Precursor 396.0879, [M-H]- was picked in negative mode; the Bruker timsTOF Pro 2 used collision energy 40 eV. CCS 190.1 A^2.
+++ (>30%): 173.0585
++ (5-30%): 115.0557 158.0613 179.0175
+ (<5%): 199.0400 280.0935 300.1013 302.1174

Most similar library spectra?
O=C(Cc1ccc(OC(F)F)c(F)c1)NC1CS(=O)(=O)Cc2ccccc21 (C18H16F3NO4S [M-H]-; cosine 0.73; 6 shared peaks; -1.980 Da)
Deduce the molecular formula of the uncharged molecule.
C19H18F3NO3S
Which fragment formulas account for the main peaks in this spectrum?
179.0175 C9H7O2S-; 173.0585 C9H8F3-; 115.0557 C9H7-
Give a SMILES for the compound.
c12ccccc1C(NC(=O)Cc1cccc(CC(F)(F)F)c1)CS(=O)(=O)C2
